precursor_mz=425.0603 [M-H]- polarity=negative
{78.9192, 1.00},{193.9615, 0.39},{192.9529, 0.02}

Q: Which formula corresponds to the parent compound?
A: C20H19BrN4O2
Q: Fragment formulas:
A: 193.9615 C8H5BrN-; 78.9192 Br-
Q: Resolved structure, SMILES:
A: CC(NC(=O)c1cc2cc(Br)ccc2[nH]1)c1cccc(N2CCNC2=O)c1
Q: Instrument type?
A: Bruker timsTOF Pro 2
Q: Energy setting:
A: 60 eV
Q: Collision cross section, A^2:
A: 191.1
